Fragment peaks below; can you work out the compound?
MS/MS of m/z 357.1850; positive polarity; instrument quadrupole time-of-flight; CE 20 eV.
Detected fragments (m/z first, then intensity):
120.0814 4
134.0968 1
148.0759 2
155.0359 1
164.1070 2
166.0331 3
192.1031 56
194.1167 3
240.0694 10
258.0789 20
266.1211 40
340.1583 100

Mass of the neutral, [M+NH4]+ basis: 357.1850 - 18.0338 = 339.1512 Da
Taking C17H25NO4S from the 42 candidates at 10 ppm (+2.2 ppm error, RDBE 6).
Annotated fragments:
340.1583 C17H26NO4S+, loss of ammonia from the adduct (H3N)
266.1211 C14H20NO2S+, loss of C3H9NO2
258.0789 C11H16NO4S+, loss of C6H13N
240.0694 C11H14NO3S+, loss of C6H15NO
192.1031 C11H14NO2+, loss of C6H15NO2S
166.0331 C8H8NOS+, loss of C9H21NO3
120.0814 C8H10N+, loss of C9H19NO4S
Explained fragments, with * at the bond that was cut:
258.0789 *S(=O)(=O)Cc1cccc(NC(=O)COCC)c1
192.1031 *Cc1cccc(NC(=O)COCC)c1
Record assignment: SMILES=C(C)OCC(=O)Nc1cccc(CS(=O)(=O)C2CCCCC2)c1; formula=C17H25NO4S
